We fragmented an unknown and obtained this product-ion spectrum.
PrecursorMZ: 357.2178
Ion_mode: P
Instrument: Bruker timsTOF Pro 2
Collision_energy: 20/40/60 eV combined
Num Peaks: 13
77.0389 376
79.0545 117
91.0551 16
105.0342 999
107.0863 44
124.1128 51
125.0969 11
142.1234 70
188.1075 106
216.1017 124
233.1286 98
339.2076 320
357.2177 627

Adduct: [M+H]+
Neutral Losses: H2O (water) to 339.2076
Formula: C21H28N2O3
Smiles: O=C(c1ccccc1)N1CCC(C(=O)N2CCC(O)C23CCCC3)CC1
